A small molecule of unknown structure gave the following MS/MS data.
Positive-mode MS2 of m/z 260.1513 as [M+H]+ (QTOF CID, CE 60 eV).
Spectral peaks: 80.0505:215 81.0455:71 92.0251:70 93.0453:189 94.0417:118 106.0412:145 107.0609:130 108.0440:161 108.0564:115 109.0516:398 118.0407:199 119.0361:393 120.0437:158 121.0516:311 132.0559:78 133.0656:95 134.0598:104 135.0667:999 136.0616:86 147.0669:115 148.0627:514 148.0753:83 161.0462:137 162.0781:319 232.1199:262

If [M+H]+ is correct, the neutral compound is 260.1513 - 1.0073 = 259.1440 Da.
Only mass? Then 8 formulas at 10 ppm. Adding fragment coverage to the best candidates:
C10H18FN5O2 -1.7 ppm, 33%
C13H17N5O +2.8 ppm, 100%
C11H22N3O2P -3.6 ppm, 18%
C13H25NS2 +4.6 ppm, 11%
C12H21NO5 +7.9 ppm, 15%
In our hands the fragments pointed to C13H17N5O: +2.8 ppm, RDBE 8.
Fragments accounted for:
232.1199 C11H14N5O+, loss of ethylene (C2H4)
162.0781 C7H8N5+, loss of C6H10O
148.0627 C6H6N5+, loss of C7H12O
121.0516 C5H5N4+, loss of C8H13NO
119.0361 C5H3N4+, loss of C8H15NO
Fragmentation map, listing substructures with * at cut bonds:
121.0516 *c1ncnc2[nH]ncc12
119.0361 *c1ncnc2[nH]ncc12
Taken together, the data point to c1nc(N2CCOC(C3CCC3)C2)c2cn[nH]c2n1 (C13H17N5O).
